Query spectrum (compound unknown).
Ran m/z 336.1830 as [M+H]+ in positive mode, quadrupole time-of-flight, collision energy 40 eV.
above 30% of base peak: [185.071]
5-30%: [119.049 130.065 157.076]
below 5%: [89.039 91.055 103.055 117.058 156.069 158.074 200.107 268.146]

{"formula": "C19H21N5O", "groups": "amide; benzene ring; piperidine; imidazole; pyrazole", "smiles": "c1c(Cn2ccnc2)cccc1C(=O)N1CCCC(n2cccn2)C1"}
